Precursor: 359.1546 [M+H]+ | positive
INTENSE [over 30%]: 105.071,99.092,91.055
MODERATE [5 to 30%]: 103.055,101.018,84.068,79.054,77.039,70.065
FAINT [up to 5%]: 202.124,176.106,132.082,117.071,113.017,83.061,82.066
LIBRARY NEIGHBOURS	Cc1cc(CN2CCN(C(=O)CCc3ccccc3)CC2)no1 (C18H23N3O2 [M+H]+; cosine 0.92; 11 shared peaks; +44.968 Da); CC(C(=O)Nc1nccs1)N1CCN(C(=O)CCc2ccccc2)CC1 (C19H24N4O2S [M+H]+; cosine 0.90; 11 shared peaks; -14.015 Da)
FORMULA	C18H22N4O2S
FRAGMENTS	105.071 C8H9+; 103.055 C8H7+; 101.018 C3H5N2S+; 99.092 C5H11N2+; 91.055 C7H7+; 84.068 C4H8N2+; 79.054 C6H7+; 70.065 C4H8N+
GROUPS	amide; tertiary amine; benzene ring; piperazine; thiazole
SMILES	O=C(CN1CCN(C(=O)CCc2ccccc2)CC1)Nc1nccs1
NAME	2-[4-(3-phenylpropanoyl)piperazin-1-yl]-N-(1,3-thiazol-2-yl)acetamide
INSTRUMENT	Bruker timsTOF Pro 2
COLLISION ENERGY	60 eV
CCS	176.9
